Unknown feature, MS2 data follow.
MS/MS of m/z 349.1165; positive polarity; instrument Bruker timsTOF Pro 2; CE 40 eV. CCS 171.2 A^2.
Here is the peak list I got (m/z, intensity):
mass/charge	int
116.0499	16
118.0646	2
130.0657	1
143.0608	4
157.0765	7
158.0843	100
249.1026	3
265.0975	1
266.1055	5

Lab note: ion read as [M+H]+, so M = 349.1165 - 1.0073 = 348.1092 Da.
Elemental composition C18H15F3N2O2 (+1.9 ppm, RDBE 11), picked from 98 formulas within 10 ppm.
Assigned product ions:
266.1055 C16H14N2O2+, loss of C2H2F3
158.0843 C10H10N2+, loss of C8H6F3O2
157.0765 C10H9N2+, loss of C8H7F3O2
143.0608 C9H7N2+, loss of C9H9F3O2
Q: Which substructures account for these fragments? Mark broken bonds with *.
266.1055 *Oc1ccccc1OCc1nc(C)c2ccccc2n1
158.0843 *Cc1nc(C)c2ccccc2n1
157.0765 *Cc1nc(C)c2ccccc2n1
143.0608 *c1nc(C)c2ccccc2n1
Formula C18H15F3N2O2 - structure Cc1nc(COc2ccccc2OCC(F)(F)F)nc2ccccc12.
